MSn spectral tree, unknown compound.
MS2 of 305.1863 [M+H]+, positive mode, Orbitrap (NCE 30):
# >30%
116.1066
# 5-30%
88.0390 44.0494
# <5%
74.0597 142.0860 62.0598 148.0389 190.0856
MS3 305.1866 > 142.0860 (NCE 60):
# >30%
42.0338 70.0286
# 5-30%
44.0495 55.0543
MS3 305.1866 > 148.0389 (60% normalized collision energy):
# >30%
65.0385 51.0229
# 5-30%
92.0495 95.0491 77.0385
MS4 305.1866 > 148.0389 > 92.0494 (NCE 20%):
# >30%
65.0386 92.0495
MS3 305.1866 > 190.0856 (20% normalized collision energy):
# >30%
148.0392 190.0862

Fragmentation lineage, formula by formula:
C17H25N2O3+ -(C10H13NO)-> C7H12NO2+
C17H25N2O3+ -(C9H19NO)-> C8H6NO2+ -(C2O2)-> C6H6N+
C17H25N2O3+ -(C6H13NO)-> C11H12NO2+
Which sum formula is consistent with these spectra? C17H24N2O3
Give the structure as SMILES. CC1CCOCCN1C(=O)Nc1cccc2c1OC(C)(C)C2
